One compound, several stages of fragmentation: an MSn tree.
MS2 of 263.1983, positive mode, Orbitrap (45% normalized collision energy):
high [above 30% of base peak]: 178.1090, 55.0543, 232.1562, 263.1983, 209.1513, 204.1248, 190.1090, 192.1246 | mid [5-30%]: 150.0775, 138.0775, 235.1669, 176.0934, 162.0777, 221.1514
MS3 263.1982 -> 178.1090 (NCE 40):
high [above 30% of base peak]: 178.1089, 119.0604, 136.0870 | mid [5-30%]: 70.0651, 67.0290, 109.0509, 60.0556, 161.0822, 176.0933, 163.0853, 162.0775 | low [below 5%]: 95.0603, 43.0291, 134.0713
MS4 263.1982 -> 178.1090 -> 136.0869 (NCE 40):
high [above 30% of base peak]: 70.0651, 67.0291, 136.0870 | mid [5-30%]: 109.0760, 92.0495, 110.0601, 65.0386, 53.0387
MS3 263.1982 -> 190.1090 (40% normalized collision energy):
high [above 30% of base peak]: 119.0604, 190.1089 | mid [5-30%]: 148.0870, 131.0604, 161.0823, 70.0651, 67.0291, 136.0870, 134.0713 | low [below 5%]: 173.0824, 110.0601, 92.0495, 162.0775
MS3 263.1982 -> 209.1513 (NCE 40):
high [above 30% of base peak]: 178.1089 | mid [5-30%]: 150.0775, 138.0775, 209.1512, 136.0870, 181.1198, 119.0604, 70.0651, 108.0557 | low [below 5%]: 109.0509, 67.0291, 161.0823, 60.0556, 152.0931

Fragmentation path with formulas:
C13H23N6+ -(C5H11N)-> C8H12N5+ -(CH2N2)-> C7H10N3+
C13H23N6+ -(C4H11N)-> C9H12N5+
C13H23N6+ -(C4H6)-> C9H17N6+
1. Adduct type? [M+H]+
2. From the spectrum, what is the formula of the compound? C13H22N6
3. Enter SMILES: CNC1CCN(c2cc(NCC3CC3)nc(N)n2)C1
4. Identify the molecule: Adriforant
